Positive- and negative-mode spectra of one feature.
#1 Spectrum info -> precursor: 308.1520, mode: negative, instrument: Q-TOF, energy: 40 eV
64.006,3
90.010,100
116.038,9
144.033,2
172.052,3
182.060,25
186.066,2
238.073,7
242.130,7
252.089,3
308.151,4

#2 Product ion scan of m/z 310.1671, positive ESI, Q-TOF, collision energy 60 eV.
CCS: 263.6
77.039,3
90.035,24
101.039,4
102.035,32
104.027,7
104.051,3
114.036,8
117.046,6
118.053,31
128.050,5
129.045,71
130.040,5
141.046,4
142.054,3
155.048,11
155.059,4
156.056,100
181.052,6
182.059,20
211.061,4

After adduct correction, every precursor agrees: 309.1593 from 308.1520 as [M-H]-, 309.1598 from 310.1671 as [M+H]+.
1. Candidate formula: C17H19N5O
2. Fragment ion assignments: from the [M-H]- precursor, 238.073 C12H8N5O-; 90.010 C4N3-
3. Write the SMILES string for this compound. C=C(C)CN(CC)C(=O)c1ccc(-n2ncc(C#N)c2N)cc1
4. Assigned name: 4-(5-amino-4-cyano-1H-pyrazol-1-yl)-N-ethyl-N-(2-methylprop-2-en-1-yl)benzamide
